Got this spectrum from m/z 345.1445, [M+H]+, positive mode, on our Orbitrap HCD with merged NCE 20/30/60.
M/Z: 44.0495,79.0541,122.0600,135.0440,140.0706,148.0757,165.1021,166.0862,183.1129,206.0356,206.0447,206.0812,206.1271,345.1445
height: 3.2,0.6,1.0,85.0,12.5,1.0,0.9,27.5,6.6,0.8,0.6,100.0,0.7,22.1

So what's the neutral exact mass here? 344.1372. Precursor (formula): C18H21N2O5+. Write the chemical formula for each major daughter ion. 206.0812 C11H12NO3+; 166.0862 C9H12NO2+; 135.0440 C8H7O2+. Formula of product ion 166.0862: C9H12NO2+. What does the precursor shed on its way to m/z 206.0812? C7H9NO2. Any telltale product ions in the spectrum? 135.0440 = methylenedioxybenzyl or methoxybenzoyl. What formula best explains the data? C18H20N2O5. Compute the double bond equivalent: 10. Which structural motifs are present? amide; methoxy; benzene ring; pyridine. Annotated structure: COc1cc(C)n(CCNC(=O)Cc2ccc3c(c2)OCO3)c(=O)c1.
